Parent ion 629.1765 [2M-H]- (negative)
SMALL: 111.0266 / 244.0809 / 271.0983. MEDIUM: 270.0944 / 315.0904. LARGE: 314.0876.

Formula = C17H17NO3S
Smiles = Cc1cc(C(=O)Nc2ccc(C3CC3C(=O)O)cc2)c(C)s1
Instrument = Bruker timsTOF Pro 2
Collision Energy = 40 eV
Ccs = 247.7
